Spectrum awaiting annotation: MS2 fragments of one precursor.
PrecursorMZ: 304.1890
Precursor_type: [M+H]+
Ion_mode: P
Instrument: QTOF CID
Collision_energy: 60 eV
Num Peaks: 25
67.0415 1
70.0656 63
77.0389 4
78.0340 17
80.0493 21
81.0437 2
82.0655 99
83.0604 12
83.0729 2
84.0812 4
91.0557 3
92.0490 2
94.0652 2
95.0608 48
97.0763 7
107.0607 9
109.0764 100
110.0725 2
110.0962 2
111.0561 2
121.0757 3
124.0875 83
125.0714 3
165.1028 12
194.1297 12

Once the [M+H]+ adduct is accounted for, M = 304.1890 - 1.0073 = 303.1817 Da.
Candidate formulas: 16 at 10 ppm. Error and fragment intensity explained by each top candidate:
C11H22FN7O2 -0.6 ppm, 100%
C12H26N5O2P -2.3 ppm, 100%
C14H21N7O +3.2 ppm, 100%
C13H25N3O5 +7.6 ppm, 88%
C11H25N7OS -7.9 ppm, 100%
Tie-break: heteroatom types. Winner C14H21N7O (+3.2 ppm, RDBE 8); runner-up C11H22FN7O2 needs more element kinds.
Fragment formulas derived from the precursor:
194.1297 C10H16N3O+, loss of C4H6N4
165.1028 C9H13N2O+, loss of C5H9N5
124.0875 C6H10N3+, loss of C8H12N4O
109.0764 C6H9N2+, loss of C8H13N5O
95.0608 C5H7N2+, loss of C9H15N5O
83.0604 C4H7N2+, loss of C10H15N5O
82.0655 C5H8N+, loss of C9H14N6O
80.0493 C5H6N+, loss of C9H16N6O
70.0656 C4H8N+, loss of C10H14N6O; pyrrolinium (proline/pyrrolidine immonium)
Substructures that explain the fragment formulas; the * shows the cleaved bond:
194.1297 *CN1CCCC1c1noc(C(C)C)n1
165.1028 *CCCC(*)c1noc(C(C)C)n1
82.0655 *CN1CCCC1*
80.0493 *CN1CCCC1*
The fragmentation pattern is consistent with CC(C)c1nc(C2CCCN2Cc2nnnn2C2CC2)no1, formula C14H21N7O.
The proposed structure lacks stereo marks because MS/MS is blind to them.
